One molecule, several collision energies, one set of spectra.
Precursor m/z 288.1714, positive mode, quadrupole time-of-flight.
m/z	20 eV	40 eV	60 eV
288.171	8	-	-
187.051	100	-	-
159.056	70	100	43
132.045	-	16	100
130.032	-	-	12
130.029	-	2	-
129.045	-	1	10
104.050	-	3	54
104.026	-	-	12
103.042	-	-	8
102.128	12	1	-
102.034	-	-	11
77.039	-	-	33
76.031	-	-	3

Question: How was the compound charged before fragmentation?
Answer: [M+H]+
Question: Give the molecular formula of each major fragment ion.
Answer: 187.051 C10H7N2O2+, 159.056 C9H7N2O+, 129.045 C8H5N2+, 102.128 C6H16N+, 77.039 C6H5+
Question: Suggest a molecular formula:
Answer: C16H21N3O2
Question: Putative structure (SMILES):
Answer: CC(C)N(C(=O)Cn1ncc2ccccc2c1=O)C(C)C
